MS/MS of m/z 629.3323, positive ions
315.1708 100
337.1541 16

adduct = [2M+H]+
formula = C18H22N2O3
instrument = Bruker timsTOF Pro 2
collision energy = 20 eV
ccs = 258.6
